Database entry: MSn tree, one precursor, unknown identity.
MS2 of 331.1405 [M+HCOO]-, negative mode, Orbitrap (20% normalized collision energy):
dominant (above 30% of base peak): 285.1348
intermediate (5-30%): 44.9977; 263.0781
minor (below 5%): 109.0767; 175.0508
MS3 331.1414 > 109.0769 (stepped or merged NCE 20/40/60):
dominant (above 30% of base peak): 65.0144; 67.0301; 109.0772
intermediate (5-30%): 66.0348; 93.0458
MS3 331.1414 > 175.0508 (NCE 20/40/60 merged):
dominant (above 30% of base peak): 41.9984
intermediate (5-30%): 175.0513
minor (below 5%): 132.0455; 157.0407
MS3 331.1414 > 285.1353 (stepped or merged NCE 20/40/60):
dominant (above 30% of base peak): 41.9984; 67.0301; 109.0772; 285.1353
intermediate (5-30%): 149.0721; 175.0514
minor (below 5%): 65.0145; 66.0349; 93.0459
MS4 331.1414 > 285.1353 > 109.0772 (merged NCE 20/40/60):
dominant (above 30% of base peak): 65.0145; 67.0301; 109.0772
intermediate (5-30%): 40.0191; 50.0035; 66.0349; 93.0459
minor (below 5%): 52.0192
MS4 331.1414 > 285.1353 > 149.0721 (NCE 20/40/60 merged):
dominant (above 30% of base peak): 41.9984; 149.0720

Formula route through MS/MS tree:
C16H19N4O4- -(C10H10N2O4)-> C6H9N2-
C16H19N4O4- -(C7H12N2O2)-> C9H7N2O2-
C16H19N4O4- -(CH2O2)-> C15H17N4O2- -(C9H8N2O2)-> C6H9N2-
C16H19N4O4- -(CH2O2)-> C15H17N4O2- -(C7H8N2O)-> C8H9N2O-
Question: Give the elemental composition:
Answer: C15H18N4O2
Question: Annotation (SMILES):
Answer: Cc1ccc(C(N)=O)cc1NC(=O)c1cnn(C(C)C)c1
